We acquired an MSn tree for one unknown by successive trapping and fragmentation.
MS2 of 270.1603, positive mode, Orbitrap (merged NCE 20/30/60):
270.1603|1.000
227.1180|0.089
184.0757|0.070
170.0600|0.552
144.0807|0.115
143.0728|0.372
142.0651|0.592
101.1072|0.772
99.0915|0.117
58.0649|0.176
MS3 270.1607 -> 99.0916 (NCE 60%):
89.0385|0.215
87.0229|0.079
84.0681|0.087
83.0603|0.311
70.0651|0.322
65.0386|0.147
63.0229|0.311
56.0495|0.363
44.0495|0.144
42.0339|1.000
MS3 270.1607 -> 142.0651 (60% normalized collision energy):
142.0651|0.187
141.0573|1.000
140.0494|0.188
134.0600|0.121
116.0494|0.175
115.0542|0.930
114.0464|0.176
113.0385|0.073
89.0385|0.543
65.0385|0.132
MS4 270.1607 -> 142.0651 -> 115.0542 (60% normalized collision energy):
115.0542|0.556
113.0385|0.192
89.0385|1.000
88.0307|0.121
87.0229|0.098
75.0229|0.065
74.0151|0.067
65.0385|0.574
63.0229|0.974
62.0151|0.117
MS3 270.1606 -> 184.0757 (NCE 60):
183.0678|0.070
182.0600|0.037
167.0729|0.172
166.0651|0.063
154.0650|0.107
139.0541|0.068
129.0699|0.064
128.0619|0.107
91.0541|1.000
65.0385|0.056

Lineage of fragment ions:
C16H20N3O+ -(C11H9NO)-> C5H11N2+
C16H20N3O+ -(C6H12N2O)-> C10H8N+ -(CHN)-> C9H7+
C16H20N3O+ -(C4H10N2)-> C12H10NO+
How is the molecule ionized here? [M+H]+. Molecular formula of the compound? C16H19N3O. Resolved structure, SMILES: CN1CCN(C(=O)Cc2cccc3ncccc23)CC1.
